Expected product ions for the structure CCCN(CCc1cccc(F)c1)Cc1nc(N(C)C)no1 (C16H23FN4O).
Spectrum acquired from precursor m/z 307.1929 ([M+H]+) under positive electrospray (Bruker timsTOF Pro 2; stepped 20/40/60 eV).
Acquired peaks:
n	ProductMz	Height (%)	annotation
1	194.1346	100	C12H17FN+
2	123.0610	58	C8H8F+
3	103.0546	44	C8H7+
4	77.0388	11	C6H5+
5	166.1030	3	C10H13FN+
6	307.1919	2	C16H24FN4O+
